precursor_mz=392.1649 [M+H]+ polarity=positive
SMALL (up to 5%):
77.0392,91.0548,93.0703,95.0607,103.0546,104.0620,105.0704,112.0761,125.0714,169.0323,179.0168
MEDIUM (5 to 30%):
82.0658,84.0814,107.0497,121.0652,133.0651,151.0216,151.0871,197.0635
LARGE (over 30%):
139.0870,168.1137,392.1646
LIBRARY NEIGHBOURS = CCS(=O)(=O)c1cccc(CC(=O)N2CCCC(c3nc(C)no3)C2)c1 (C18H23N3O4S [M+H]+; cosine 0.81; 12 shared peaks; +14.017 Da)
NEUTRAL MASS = 391.1566
FORMULA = C19H25N3O4S
FRAGMENTS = 168.1137 C8H14N3O+, 139.0870 C7H11N2O+, 121.0652 C8H9O+
NAME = 3-[4-(ethanesulfonyl)phenyl]-1-[3-(3-methyl-1,2,4-oxadiazol-5-yl)piperidin-1-yl]propan-1-one
SMILES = c1(C)noc(C2CCCN(C(=O)CCc3ccc(S(=O)(=O)CC)cc3)C2)n1
INSTRUMENT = Bruker timsTOF Pro 2
COLLISION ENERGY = stepped 20/40/60 eV
CCS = 183.6
